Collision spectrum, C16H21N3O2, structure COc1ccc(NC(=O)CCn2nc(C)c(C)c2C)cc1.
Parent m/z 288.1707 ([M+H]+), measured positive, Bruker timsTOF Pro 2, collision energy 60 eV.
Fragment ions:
77.038 183 C6H5+
92.026 111
92.050 123 C6H6N+
93.057 350 C6H7N+
95.049 75 C6H7O+
109.052 116 C6H7NO+
111.092 999 C6H11N2+
122.060 239 C7H8NO+
123.092 110 C7H11N2+
124.076 257 C7H10NO+
134.060 74 C8H8NO+
136.076 145 C8H10NO+
Collision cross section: 173.3
